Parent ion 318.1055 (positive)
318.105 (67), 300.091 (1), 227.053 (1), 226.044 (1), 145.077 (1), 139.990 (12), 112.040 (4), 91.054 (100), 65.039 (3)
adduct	[M+H]+
neutral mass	317.0987
candidate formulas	C11H19N5O2S2 (+0.7 ppm), C8H15ClF3N7O (+1.1 ppm), C19H15N3S (-1.4 ppm); 27 CHNOPSFCl formulas within 5 ppm
formula	C19H15N3S
precursor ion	C19H16N3S+
fragments	91.054 C7H7+
smiles	c1ccc(CNc2nnc(-c3cccs3)c3ccccc23)cc1
instrument	Orbitrap ID-X
collision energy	NCE 20/45/60 merged
